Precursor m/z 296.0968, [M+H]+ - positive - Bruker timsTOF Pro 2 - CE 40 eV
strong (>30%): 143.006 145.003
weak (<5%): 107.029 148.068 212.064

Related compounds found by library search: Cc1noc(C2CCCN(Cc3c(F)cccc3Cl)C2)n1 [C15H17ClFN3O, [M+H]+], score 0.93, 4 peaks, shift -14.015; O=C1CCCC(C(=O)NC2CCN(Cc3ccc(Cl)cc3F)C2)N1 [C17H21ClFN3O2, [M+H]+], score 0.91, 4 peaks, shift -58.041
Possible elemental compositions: C6H17Cl2F2N7 (+1.6 ppm), C14H15ClFN3O (+2.6 ppm), C15H10FN5O (+8.8 ppm); 36 CHNOPSFCl formulas within 10 ppm
Formula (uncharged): C14H15ClFN3O
Which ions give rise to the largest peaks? 143.006 C7H5ClF+
Identify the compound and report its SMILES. Cc1nnc(CN(Cc2c(F)cccc2Cl)C2CC2)o1
